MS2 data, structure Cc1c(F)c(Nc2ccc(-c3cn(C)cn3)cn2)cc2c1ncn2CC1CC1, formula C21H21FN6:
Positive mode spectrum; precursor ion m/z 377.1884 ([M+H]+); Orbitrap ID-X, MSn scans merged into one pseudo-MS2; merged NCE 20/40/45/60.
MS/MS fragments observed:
mz           rel. int.    annotation
======================================
377.1886     100          C21H22FN6+
303.1352     69           C17H15N6+
302.1275     30           C17H14N6+
315.1353     30           C18H15N6+
357.1820     25           C21H21N6+
173.0823     23           C9H9N4+
288.1120     16           C16H12N6+
323.1415     15           C17H16FN6+
